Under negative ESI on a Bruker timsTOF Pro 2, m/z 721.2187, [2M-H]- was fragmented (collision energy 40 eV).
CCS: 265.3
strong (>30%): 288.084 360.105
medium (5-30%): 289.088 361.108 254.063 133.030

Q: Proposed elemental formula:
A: C19H17F2NO4
Q: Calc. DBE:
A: 11
Q: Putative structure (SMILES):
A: O=C(O)CCN(Cc1ccc(F)c(F)c1)C(=O)C1Cc2ccccc2O1
Q: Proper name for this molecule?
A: 3-{N-[(3,4-difluorophenyl)methyl]-1-(2,3-dihydro-1-benzofuran-2-yl)formamido}propanoic acid
